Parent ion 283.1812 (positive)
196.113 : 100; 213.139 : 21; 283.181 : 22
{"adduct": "[M+H]+", "formula": "C18H22N2O", "fragments": "213.139 C14H17N2+; 196.113 C14H14N+", "rdbe": "9", "smiles": "CCCC(=O)NC(Cc1ccc(C)cc1)c1ccccn1", "instrument": "Bruker timsTOF Pro 2", "collision_energy": "20 eV", "ccs": "169.0"}
